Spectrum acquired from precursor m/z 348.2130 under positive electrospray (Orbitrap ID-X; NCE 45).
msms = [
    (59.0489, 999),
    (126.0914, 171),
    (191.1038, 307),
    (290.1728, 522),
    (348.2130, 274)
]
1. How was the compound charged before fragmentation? [M+H]+
2. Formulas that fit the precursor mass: C21H27F2NO (-1.0 ppm), C13H29ClF3N5 (-1.8 ppm), C16H25N7O2 (-3.6 ppm), C16H30FN3O2S (+4.2 ppm), C18H28F3NO2 (-4.3 ppm); 13 CHNOPSFCl formulas within 5 ppm
3. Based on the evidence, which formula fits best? C16H25N7O2
4. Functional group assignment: methoxy; tertiary amine; piperazine; morpholine; pyrazole
5. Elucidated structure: COCCn1c(-c2ccnn2C)nnc1N1CCN2CCOCC2C1
